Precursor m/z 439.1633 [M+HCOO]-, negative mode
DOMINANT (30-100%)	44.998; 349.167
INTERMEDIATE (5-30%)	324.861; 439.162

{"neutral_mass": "394.1652", "candidate_formulas": "C18H23FN4O5 (-0.4 ppm), C21H22N4O4 (+2.5 ppm), C17H30O8S (-2.6 ppm), C11H20F2N10O4 (+3.5 ppm), C16H23ClN8O2 (+4.7 ppm); 56 CHNOPSFCl formulas within 5 ppm", "formula": "C18H23FN4O5", "fragments": "349.167 C17H22FN4O3-, 44.998 CHO2-", "rdbe": "9", "class": "Diazinanes / Piperazines", "smiles": "CC(=O)NCC1CN(c2ccc(N3CCN(C(=O)CO)CC3)c(F)c2)C(=O)O1", "name": "Eperezolid", "instrument": "Orbitrap ID-X", "collision_energy": "15% (normalized)"}
